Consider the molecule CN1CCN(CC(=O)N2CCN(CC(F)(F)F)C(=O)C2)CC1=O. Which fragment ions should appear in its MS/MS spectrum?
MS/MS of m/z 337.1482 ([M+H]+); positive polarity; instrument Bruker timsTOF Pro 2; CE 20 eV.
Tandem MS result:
Ion m/z	height	assignment
99.0923	20	C5H11N2+
127.0874	68	C6H11N2O+
155.0823	3
195.0750	4	C7H10F3N2O+
266.1119	15	C10H15F3N3O2+
309.1540	100	C12H20F3N4O2+
337.1490	90	C13H20F3N4O3+
